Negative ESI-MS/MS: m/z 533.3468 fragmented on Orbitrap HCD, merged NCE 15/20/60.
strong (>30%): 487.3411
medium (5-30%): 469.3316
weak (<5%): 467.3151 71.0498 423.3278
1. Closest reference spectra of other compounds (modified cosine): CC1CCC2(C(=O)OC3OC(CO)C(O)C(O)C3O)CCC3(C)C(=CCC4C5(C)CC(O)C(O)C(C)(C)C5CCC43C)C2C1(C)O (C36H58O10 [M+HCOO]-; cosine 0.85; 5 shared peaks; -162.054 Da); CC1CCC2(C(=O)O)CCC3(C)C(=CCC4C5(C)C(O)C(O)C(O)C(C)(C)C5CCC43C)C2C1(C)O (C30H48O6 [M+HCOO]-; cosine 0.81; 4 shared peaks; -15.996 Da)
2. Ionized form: [M+HCOO]-
3. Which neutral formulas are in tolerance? C24H49N4O4P (-1.1 ppm), C26H44N6O3 (+2.3 ppm), C24H41FN10 (-2.8 ppm), C30H48O5 (-3.2 ppm), C20H45N10O2P (+4.4 ppm); 26 CHNOPSFCl formulas within 5 ppm
4. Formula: C30H48O5
5. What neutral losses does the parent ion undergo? CH2O2 (formic acid from the adduct) to 487.3411
6. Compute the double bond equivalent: 7
7. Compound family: Triterpenoids
8. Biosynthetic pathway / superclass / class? Terpenoids; Triterpenoids
9. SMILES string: CC1CCC2(C(=O)O)CCC3(C)C(=CCC4C5(C)CC(O)C(O)C(C)(C)C5CCC43C)C2C1(C)O
10. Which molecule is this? Tormentic acid
11. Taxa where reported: Eriobotrya japonica, Musanga cecropioides, Perilla frutescens, Sanguisorba officinalis and others
